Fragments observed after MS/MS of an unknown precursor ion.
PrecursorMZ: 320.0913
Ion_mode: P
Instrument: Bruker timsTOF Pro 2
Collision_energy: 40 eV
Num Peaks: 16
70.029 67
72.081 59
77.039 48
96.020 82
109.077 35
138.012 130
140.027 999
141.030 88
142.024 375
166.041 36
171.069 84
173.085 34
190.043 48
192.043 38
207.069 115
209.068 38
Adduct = [M+H]+
Neutral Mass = 319.0836
Precursor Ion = C14H15ClN5O2+
Fragments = 207.069 C11H12ClN2+, 140.027 C7H7ClN+, 138.012 C7H5ClN+, 72.081 C4H10N+, 70.029 C3H4NO+
Diagnostic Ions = 77.039 = phenyl
Formula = C14H14ClN5O2
Rdbe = 10
Groups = amide; lactam; benzene ring; aryl chloride
Smiles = CN(C(=O)c1c[nH]nn1)C1CCN(c2ccccc2Cl)C1=O
